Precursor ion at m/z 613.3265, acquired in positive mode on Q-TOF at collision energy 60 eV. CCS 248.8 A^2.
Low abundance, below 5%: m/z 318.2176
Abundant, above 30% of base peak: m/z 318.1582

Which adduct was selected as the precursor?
[2M+Na]+
Elemental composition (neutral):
C18H21N3O
